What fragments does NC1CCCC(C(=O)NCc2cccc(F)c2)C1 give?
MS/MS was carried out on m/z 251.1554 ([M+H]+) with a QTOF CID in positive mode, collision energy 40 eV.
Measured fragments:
# mass	Intensity	Annotation
81.0710	8	C6H9+
83.0301	6
83.0866	7	C6H11+
98.0972	4	C6H12N+
109.0457	100	C7H6F+
126.0923	21	C7H12NO+
